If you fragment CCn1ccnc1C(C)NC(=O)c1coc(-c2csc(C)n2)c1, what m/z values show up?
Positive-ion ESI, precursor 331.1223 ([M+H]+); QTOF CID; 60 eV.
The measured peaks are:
{"mz": [69.0448, 94.9953, 95.0607, 108.0682, 123.0920, 136.0222, 164.0169], "relInt": [44, 100, 999, 79, 312, 127, 59], "label": ["C3H5N2+", "", "C5H7N2+", "C6H8N2+", "C7H11N2+", "C7H6NS+", "C8H6NOS+"]}
CCS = 185.1
